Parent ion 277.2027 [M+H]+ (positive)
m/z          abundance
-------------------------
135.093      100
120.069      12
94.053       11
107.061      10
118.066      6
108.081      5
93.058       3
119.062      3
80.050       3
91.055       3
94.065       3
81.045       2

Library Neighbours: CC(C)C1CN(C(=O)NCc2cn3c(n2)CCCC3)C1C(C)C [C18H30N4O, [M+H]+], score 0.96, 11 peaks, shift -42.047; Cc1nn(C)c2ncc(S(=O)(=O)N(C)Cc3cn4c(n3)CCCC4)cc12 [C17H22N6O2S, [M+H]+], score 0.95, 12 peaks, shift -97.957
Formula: C15H24N4O
Fragments: 135.093 C8H11N2+; 120.069 C7H8N2+; 119.062 C7H7N2+; 118.066 C8H8N+; 108.081 C7H10N+; 107.061 C6H7N2+; 94.053 C5H6N2+; 93.058 C6H7N+
Groups: urea; piperidine; imidazole
Smiles: CC1CCCN(C(=O)NCc2cn3c(n2)CCCC3)C1
Instrument: Bruker timsTOF Pro 2
Collision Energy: 60 eV
Ccs: 171.0
